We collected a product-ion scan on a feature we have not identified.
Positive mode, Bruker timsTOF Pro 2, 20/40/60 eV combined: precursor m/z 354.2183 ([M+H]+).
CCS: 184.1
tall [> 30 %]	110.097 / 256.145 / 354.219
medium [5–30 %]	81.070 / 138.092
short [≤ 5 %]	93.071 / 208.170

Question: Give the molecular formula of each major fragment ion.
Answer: 256.145 C15H18N3O+; 208.170 C13H22NO+; 138.092 C8H12NO+; 110.097 C7H12N+; 81.070 C6H9+
Question: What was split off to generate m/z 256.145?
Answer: C6H10O
Question: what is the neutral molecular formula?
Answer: C21H27N3O2
Question: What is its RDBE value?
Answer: 10
Question: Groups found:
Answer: amide, benzene ring, pyrrolidine
Question: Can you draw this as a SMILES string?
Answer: CCC(CC)C(=O)N1CC2CCCC2(c2nc(-c3ccccc3)no2)C1
